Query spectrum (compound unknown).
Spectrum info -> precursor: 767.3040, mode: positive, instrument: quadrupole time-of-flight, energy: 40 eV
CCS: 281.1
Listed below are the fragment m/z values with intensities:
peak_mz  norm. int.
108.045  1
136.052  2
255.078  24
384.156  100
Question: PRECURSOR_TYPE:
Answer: [2M+H]+
Question: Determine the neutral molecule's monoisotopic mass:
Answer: 383.1481
Question: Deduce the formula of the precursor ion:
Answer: C40H43N6O10+
Question: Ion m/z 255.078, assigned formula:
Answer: C14H11N2O3+
Question: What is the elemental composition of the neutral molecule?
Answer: C20H21N3O5
Question: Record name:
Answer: 1-[4-(4-methoxypyridine-2-amido)benzoyl]piperidine-4-carboxylic acid
Question: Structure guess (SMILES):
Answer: COc1ccnc(C(=O)Nc2ccc(C(=O)N3CCC(C(=O)O)CC3)cc2)c1
